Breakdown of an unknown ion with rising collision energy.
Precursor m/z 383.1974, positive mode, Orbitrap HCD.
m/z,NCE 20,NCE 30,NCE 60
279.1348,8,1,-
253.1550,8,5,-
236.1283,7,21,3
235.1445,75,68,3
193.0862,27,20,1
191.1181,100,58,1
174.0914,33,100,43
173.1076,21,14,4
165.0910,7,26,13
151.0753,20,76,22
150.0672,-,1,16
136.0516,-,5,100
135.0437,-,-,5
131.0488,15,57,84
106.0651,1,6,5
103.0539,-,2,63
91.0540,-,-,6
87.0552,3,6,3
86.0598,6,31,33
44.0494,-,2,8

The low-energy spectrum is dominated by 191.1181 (C11H15N2O+), the high-energy spectrum by 136.0516 (C8H8O2+).
{"adduct": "[M+H]+", "formula": "C22H26N2O4", "smiles": "COc1cccc(CCC(=O)N2CCNC(=O)CC2c2ccccc2)c1OC"}
